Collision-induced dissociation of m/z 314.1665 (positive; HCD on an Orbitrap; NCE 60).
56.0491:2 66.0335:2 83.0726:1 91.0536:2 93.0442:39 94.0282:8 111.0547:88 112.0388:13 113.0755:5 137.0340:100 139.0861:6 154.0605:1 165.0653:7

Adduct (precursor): [M+H]+. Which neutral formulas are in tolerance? C10H24FN5O3S (+2.7 ppm), C15H21F2N3O2 (-3.1 ppm), C21H19N3 (+4.2 ppm), C10H27N5O2S2 (-4.5 ppm), C13H20F5N3 (+4.7 ppm); 13 CHNOPSFCl formulas within 5 ppm. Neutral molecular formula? C15H21F2N3O2. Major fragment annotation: 165.0653 C8H9N2O2+, 139.0861 C7H11N2O+, 137.0340 C6H5N2O2+, 113.0755 C7H10F+, 111.0547 C5H7N2O+, 94.0282 C5H4NO+, 93.0442 C5H5N2+. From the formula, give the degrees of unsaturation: 6. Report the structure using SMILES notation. C1CC(C)(NC(=O)Nc2cccc(OCC)n2)CCC1(F)F.
